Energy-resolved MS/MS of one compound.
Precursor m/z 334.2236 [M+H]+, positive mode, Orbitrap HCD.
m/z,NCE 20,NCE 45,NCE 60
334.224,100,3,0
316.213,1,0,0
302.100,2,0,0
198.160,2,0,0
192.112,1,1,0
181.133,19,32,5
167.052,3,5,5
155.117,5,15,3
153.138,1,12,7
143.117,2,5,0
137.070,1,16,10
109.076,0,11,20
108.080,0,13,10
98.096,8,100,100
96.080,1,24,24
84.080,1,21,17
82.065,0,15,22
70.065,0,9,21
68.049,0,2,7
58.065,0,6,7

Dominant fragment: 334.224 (C17H28N5O2+) at low energy, 98.096 (C6H12N+) at high energy.
{"formula": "C17H27N5O2", "smiles": "CCN1CCCC(N2CC(NC(=O)Cc3cc(C)nn3C)C2)C1=O"}
